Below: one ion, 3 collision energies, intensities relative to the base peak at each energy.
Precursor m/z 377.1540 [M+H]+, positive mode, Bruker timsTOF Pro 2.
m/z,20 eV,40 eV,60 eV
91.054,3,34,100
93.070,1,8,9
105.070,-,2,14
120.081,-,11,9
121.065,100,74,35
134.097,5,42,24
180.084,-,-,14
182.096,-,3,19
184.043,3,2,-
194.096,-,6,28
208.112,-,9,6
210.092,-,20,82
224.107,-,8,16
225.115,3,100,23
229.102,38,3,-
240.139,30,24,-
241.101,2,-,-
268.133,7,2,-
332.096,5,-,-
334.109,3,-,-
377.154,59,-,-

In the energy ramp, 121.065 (C8H9O+) starts as the base peak and 91.054 (C7H7+) ends as it.
Q: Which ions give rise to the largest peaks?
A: 240.139 C16H18NO+; 224.107 C15H14NO+; 134.097 C9H12N+; 121.065 C8H9O+; 120.081 C8H10N+; 105.070 C8H9+; 91.054 C7H7+
Q: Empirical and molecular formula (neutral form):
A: C19H24N2O4S
Q: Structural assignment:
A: COc1ccccc1CC(=O)Nc1cc(S(=O)(=O)N(C)C)cc(C)c1C
